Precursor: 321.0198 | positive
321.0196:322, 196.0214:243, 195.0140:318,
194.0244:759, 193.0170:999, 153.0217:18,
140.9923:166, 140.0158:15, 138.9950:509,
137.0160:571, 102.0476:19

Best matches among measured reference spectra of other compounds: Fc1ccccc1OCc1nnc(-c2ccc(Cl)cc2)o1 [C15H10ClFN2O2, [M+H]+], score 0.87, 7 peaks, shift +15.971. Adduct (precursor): [M+H]+. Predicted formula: C15H10Cl2N2O2. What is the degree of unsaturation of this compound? 11. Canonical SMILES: Clc1ccc(-c2nnc(COc3ccccc3Cl)o2)cc1. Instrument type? Bruker timsTOF Pro 2. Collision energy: 20 eV. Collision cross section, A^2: 171.8.
